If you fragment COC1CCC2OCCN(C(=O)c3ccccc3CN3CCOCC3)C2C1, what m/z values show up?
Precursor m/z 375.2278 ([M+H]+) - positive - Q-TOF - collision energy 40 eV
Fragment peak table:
strong:
204.1023
medium:
119.0496	160.0761	288.1602
weak:
79.0550	91.0549	132.0450	186.0918
Ion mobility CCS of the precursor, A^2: 191.9
